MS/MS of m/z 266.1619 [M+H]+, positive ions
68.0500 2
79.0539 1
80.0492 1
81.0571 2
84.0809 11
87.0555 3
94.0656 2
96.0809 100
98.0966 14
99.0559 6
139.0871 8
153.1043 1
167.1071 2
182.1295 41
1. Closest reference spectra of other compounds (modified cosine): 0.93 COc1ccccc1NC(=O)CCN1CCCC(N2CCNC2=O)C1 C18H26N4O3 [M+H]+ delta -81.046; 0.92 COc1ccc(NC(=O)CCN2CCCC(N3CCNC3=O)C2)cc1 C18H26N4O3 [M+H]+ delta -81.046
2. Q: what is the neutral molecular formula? C12H19N5O2
3. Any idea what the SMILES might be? Cc1noc(CN2CCCC(N3CCNC3=O)C2)n1
4. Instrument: Bruker timsTOF Pro 2
5. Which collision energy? 40 eV
6. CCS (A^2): 158.8
